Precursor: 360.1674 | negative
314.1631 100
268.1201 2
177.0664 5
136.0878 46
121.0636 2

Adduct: [M+HCOO]-
Formula: C16H21N5O2
Smiles: CCOc1ncccc1CNC(=O)Nc1ccc(N(C)C)nc1
Instrument: Bruker timsTOF Pro 2
Collision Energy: 20 eV
Ccs: 197.3
